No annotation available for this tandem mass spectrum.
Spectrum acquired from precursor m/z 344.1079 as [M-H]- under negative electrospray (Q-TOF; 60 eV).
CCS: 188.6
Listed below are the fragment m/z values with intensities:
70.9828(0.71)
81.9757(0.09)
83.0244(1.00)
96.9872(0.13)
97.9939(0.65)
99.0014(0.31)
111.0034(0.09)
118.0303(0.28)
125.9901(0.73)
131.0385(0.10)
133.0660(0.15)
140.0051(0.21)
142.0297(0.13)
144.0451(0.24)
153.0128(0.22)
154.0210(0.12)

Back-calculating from [M-H]-, 344.1079 + 1.0073 yields a neutral mass of 345.1152 Da.
formula_candidates=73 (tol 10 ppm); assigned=C17H19N3O3S; error=+1.3 ppm; rdbe=10
Working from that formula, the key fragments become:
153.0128 C6H5N2OS-, loss of C11H13NO2
140.0051 C5H4N2OS-, loss of C12H14NO2
133.0660 C9H9O-, loss of C8H9N3O2S
125.9901 C4H2N2OS-, loss of C13H16NO2
99.0014 C3H3N2S-, loss of C14H15NO3
Candidate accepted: COc1ccc(CN(C(=O)c2csc(NC(C)=O)n2)C2CC2)cc1, C17H19N3O3S.
